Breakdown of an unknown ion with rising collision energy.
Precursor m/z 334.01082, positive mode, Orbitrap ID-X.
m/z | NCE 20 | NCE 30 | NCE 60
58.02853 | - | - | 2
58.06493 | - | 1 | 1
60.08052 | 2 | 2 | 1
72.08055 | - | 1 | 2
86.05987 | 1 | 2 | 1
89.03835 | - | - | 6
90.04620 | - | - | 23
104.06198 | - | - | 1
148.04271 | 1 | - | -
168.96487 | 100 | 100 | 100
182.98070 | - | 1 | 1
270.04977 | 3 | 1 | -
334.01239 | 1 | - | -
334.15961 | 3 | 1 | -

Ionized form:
[M+H]+
Fragmentation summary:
168.96487 C7H6Br+; 90.04620 C7H6+
Molecular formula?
C12H16BrNO3S
Putative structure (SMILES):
CCN(C)C(=O)CS(=O)(=O)Cc1ccc(Br)cc1
